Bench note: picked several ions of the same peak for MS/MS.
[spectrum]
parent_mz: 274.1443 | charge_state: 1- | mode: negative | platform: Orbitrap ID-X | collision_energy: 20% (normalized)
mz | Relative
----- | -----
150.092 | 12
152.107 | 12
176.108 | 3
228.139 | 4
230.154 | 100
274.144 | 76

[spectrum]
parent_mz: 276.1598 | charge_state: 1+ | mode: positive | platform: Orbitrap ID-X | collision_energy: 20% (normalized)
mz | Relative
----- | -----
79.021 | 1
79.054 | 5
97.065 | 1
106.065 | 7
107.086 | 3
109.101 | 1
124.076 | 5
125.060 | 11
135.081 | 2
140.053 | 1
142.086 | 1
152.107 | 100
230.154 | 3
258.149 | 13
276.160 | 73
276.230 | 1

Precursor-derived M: 275.1516 from 274.1443 as [M-H]-; 275.1525 from 276.1598 as [M+H]+.
Q: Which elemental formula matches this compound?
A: C16H21NO3
Q: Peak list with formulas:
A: from the [M-H]- precursor, 230.154 C15H20NO-; 228.139 C15H18NO-; 152.107 C9H14NO-; 150.092 C9H12NO-
Q: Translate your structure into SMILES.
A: O=C(O)C1CC=CC(NC(=O)C2CC3C=CC2CC3)C1
